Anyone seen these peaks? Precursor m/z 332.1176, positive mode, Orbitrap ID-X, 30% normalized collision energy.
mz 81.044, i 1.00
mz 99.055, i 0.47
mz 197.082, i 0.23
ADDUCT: [M+H-H2O]+
FORMULA: C15H19N5O3S
FRAGMENTS: 197.082 C11H9N4+; 81.044 C4H5N2+
RDBE: 9
SMILES: CC(C)(O)CNS(=O)(=O)c1ccc(C#N)cc1NCc1ccn[nH]1
